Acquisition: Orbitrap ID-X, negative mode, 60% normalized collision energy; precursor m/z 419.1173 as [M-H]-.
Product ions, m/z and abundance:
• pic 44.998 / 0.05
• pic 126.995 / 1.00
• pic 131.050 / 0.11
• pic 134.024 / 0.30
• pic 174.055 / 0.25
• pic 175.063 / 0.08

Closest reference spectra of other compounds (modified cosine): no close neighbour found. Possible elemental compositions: C24H21ClN2O3 (+1.2 ppm), C15H25F4N2O3PS (-3.3 ppm), C11H26Cl2N8O3S (+4.8 ppm); 109 CHNOPSFCl formulas within 5 ppm. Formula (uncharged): C24H21ClN2O3. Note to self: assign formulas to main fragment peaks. 174.055 C10H8NO2-, 134.024 C7H4NO2-, 131.050 C9H7O-, 126.995 C6H4ClO-. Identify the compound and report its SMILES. CC(C)(Oc1ccc(Cl)cc1)C(=O)Nc1ccc(OCc2ccc(C#N)cc2)cc1. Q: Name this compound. AMPK activator 4.
